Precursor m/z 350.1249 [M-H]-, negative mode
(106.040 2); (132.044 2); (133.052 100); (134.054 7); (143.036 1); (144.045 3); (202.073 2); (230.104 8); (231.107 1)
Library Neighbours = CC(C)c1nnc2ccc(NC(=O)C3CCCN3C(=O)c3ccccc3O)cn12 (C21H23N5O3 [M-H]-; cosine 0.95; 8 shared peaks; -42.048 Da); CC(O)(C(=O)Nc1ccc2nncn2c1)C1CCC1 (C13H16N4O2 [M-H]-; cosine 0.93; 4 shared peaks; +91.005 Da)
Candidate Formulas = C18H25NO2S2 (-1.4 ppm), C18H17N5O3 (-2.7 ppm), C13H26ClF3NO2P (-5.7 ppm), C13H22F5NO2S (+8.6 ppm); 65 CHNOPSFCl formulas within 10 ppm
Formula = C18H17N5O3
Fragments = 230.104 C11H12N5O-, 144.045 C9H6NO-, 133.052 C6H5N4-
Smiles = O=C(Nc1ccc2nncn2c1)C1CCCN1C(=O)c1ccccc1O
Instrument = Bruker timsTOF Pro 2
Collision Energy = 60 eV
Ccs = 194.5
